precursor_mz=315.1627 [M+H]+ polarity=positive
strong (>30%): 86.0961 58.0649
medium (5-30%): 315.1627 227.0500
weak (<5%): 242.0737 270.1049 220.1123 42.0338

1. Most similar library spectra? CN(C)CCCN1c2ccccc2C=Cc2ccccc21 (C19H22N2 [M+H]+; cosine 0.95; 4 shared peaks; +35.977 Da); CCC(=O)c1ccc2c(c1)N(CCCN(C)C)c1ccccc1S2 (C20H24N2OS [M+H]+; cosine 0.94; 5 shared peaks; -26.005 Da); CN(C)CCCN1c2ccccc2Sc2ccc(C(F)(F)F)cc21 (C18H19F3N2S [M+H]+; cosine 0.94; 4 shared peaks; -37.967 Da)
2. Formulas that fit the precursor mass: C9H26N6O2S2 (-1.4 ppm), C19H23ClN2 (+1.4 ppm), C16H24ClFN2O (-2.2 ppm), C9H21ClF2N8 (+2.7 ppm); 16 CHNOPSFCl formulas within 5 ppm
3. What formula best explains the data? C19H23ClN2
4. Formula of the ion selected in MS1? C19H24ClN2+
5. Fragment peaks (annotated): 242.0737 C15H13ClN+; 227.0500 C14H10ClN+; 86.0961 C5H12N+; 58.0649 C3H8N+
6. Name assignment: clomipramine
7. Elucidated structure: CN(C)CCCN1c2ccccc2CCc2ccc(Cl)cc21
8. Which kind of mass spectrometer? Orbitrap ID-X
9. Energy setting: merged NCE 20/30/60
